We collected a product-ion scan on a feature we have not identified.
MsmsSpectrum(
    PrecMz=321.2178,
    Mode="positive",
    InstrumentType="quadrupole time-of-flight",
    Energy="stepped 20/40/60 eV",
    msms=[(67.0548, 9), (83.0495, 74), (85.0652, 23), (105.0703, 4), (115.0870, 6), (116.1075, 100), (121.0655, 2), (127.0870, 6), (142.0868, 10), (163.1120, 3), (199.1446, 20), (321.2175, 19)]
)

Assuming [M+H]+, what neutral mass results? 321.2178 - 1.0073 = 320.2105 Da.
10 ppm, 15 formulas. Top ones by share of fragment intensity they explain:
C11H28N8OS -0.5 ppm, 97%
C18H28N2O3 +1.7 ppm, 100%
C15H29FN2O4 -1.9 ppm, 97%
Formula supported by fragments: C18H28N2O3, +1.7 ppm, RDBE 6.
Proposed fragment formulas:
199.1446 C10H19N2O2+, loss of C8H10O
142.0868 C7H12NO2+, loss of C11H17NO
127.0870 C6H11N2O+, loss of C12H18O2
116.1075 C6H14NO+, loss of C12H15NO2
115.0870 C5H11N2O+, loss of C13H18O2
105.0703 C8H9+, loss of C10H20N2O3
85.0652 C5H9O+, loss of C13H20N2O2
83.0495 C5H7O+, loss of C13H22N2O2
67.0548 C5H7+, loss of C13H22N2O3
Bond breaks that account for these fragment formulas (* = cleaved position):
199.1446 *CC(C)NC(=O)N(C)C1CCOCC1
142.0868 *C(=O)N(C)C1CCOCC1
116.1075 *N(C)C1CCOCC1
115.0870 *CC(C)NC(=O)N(*)C
Structure: Cc1cccc(C)c1OCC(C)NC(=O)N(C)C1CCOCC1 (C18H28N2O3).
Stereochemistry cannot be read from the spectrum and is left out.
